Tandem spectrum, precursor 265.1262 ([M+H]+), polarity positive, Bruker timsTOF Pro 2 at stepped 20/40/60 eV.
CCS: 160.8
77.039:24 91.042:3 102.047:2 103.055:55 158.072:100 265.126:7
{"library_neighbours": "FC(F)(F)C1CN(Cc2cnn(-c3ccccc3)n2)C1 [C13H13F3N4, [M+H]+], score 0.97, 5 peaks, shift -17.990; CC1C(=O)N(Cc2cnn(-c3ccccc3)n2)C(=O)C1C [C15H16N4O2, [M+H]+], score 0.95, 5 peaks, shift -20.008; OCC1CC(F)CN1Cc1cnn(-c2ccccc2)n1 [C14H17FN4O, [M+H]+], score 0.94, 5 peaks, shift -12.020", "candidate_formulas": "C13H14F2N4 (+1.0 ppm), C12H19ClF2N2 (-5.9 ppm), C12H18F2O4 (+6.1 ppm), C11H20O7 (-7.5 ppm); 13 CHNOPSFCl formulas within 10 ppm", "formula": "C13H14F2N4", "fragments": "158.072 C9H8N3+, 77.039 C6H5+", "smiles": "FC(F)C1CCN1Cc1cnn(-c2ccccc2)n1"}
